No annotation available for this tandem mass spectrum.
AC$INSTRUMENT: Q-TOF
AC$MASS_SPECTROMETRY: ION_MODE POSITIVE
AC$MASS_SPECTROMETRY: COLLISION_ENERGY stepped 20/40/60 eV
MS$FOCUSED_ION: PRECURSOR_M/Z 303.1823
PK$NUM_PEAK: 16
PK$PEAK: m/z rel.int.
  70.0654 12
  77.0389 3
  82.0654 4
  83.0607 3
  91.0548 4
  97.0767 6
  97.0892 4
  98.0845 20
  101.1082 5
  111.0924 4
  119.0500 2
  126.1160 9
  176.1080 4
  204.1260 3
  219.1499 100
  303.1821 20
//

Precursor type [M+H]+; M(neutral) = 303.1823 - 1.0073 = 302.1750 Da.
Accurate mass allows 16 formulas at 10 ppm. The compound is C16H22N4O2 (+2.5 ppm, 8 rings plus double bonds).
What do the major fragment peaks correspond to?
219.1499 C13H19N2O+, loss of C3H4N2O
126.1160 C7H14N2+, loss of C9H9N2O2
98.0845 C5H10N2+, loss of C11H13N2O2
97.0767 C5H9N2+, loss of C11H14N2O2
70.0654 C4H8N+, loss of C12H15N3O2
Cleaved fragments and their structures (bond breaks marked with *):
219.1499 *CN1CCN(CCOc2ccccc2)CC1
126.1160 *CCN1CCN(C*)CC1
Taken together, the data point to Cc1nnc(CN2CCN(CCOc3ccccc3)CC2)o1 (C16H22N4O2).
